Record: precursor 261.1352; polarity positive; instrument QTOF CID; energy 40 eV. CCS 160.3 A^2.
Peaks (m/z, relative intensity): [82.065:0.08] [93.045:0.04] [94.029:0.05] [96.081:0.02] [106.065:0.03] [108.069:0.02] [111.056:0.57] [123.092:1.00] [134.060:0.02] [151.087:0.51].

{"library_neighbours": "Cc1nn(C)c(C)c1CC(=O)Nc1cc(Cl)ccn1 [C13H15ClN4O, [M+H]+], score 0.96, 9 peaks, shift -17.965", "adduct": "[M+H]+", "formula": "C13H16N4O2", "fragments": "151.087 C8H11N2O+, 123.092 C7H11N2+, 111.056 C5H7N2O+, 94.029 C5H4NO+, 93.045 C5H5N2+", "rdbe": "8", "smiles": "Cc1nn(C)c(C)c1CC(=O)Nc1ncccc1O"}
